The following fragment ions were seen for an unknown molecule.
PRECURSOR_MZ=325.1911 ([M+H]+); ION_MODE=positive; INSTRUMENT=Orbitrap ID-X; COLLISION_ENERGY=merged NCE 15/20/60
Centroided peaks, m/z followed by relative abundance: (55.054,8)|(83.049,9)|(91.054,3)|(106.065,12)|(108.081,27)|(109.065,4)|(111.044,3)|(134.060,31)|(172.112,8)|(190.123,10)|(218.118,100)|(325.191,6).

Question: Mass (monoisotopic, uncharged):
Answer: 324.1838
Question: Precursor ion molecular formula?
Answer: C20H25N2O2+
Question: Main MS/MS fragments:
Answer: 218.118 C13H16NO2+, 134.060 C8H8NO+, 108.081 C7H10N+
Question: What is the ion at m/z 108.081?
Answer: C7H10N+
Question: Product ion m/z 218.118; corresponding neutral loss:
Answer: C7H9N
Question: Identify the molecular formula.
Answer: C20H24N2O2
Question: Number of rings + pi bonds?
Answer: 10
Question: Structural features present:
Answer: amide, benzene ring
Question: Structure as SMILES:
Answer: Cc1cccc(NC(=O)CCCCC(=O)Nc2cccc(C)c2)c1
Question: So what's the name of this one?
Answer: N,N'-bis(3-methylphenyl)hexanediamide
